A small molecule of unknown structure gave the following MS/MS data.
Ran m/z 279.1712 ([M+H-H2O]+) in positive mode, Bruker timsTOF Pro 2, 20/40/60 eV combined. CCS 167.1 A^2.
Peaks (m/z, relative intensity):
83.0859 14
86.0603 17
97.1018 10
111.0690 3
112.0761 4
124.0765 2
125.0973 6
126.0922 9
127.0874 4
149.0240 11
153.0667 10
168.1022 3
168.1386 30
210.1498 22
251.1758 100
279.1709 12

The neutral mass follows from [M+H-H2O]+ as 279.1712 + 17.0033 = 296.1745 Da.
We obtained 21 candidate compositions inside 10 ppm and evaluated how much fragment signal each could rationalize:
C8H24N8O2S +0.7 ppm, 100%
C15H24N2O4 +3.0 ppm, 100%
C10H25ClN6O2 +5.9 ppm, 99%
C9H25N6O3P +6.5 ppm, 96%
Rather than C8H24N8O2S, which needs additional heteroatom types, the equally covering C15H24N2O4 is selected (+3.0 ppm, RDBE 5).
Interpreting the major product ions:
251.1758 C14H23N2O2+, loss of carbon monoxide (CO)
168.1386 C10H18NO+, loss of C5H5NO2
153.0667 C7H9N2O2+, loss of C8H14O
127.0874 C6H11N2O+, loss of C9H12O2
125.0973 C8H13O+, loss of C7H10N2O2
97.1018 C7H13+, loss of C8H10N2O3
83.0859 C6H11+, loss of C9H12N2O3
Substructure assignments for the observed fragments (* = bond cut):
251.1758 *CC(C)(CC(C)C)C(=O)N(C)c1c(C)noc1C
153.0667 *C(=O)N(C)c1c(C)noc1C
127.0874 *N(C)c1c(C)noc1C
97.1018 *CC(*)(C)CC(C)C
We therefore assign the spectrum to O=C(O)CC(C)(CC(C)C)C(=O)N(C)c1c(C)noc1C, a compound of formula C15H24N2O4.
